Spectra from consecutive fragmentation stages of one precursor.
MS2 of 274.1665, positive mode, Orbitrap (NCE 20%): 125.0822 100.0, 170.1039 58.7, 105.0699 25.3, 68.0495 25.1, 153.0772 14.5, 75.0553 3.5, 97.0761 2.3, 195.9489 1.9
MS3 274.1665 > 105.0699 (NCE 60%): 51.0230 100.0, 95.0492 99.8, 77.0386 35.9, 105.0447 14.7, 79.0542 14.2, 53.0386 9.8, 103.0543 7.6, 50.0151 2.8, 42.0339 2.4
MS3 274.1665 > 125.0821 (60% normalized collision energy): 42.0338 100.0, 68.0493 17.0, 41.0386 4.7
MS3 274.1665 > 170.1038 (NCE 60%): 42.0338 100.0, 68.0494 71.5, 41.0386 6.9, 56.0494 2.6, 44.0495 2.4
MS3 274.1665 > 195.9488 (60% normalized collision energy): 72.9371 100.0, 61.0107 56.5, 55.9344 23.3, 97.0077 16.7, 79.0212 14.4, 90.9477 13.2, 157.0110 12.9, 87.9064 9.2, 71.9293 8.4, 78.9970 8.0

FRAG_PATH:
C14H20N5O+ -(C6H11N5O)-> C8H9+
C14H20N5O+ -(C9H11NO)-> C5H9N4+
C14H20N5O+ -(C8H8)-> C6H12N5O+
1. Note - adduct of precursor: [M+H]+
2. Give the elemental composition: C14H19N5O
3. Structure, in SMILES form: CC(c1ccccc1)N(CC(N)=O)Cc1cn(C)nn1
